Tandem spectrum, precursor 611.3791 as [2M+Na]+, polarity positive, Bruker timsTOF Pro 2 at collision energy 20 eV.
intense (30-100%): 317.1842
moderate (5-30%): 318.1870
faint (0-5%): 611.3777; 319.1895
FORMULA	C16H26N2O3
FRAGMENTS	317.1842 C16H26N2NaO3+
